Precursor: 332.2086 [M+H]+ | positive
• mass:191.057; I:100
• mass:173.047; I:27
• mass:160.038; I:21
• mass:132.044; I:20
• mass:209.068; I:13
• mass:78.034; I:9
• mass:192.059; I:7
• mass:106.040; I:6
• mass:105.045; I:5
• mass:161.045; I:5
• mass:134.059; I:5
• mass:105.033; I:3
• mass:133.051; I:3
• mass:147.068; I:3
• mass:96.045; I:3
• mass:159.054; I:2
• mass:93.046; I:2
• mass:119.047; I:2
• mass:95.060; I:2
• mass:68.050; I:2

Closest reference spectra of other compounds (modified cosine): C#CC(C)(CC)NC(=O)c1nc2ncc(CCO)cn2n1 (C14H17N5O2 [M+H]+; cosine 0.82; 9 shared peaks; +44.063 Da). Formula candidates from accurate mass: C12H28F3N5S (-1.3 ppm), C17H25N5O2 (+1.5 ppm), C17H33NOS2 (+2.9 ppm), C15H30N3O3P (-3.5 ppm), C14H29N5O2S (-8.7 ppm); 16 CHNOPSFCl formulas within 10 ppm. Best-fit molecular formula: C17H25N5O2. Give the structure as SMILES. CCC(NC(=O)c1nc2ncc(CCO)cn2n1)C1CCCCC1. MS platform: Bruker timsTOF Pro 2. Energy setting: 60 eV. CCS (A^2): 191.3.
